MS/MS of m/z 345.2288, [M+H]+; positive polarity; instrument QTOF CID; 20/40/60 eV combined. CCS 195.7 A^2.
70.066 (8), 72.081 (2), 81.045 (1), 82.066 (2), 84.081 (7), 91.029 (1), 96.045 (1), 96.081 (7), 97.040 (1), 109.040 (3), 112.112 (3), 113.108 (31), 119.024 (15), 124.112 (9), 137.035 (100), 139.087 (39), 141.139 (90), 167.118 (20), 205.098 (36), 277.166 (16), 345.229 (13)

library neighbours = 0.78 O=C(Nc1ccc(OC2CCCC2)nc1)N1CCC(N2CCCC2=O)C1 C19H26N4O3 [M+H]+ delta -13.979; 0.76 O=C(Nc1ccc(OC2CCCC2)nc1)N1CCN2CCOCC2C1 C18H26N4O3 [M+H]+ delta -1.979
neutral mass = 344.2212
formula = C19H28N4O2
fragments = 205.098 C11H13N2O2+, 141.139 C8H17N2+, 139.087 C7H11N2O+, 137.035 C6H5N2O2+, 113.108 C6H13N2+
diagnostic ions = 70.066 = pyrrolinium (proline/pyrrolidine immonium)
groups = tertiary amine; urea; pyridine; pyrrolidine
smiles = O=C(Nc1ccc(OC2CCCC2)nc1)N1CCC(N2CCCC2)C1
name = N-[6-(cyclopentyloxy)pyridin-3-yl]-[1,3'-bipyrrolidine]-1'-carboxamide
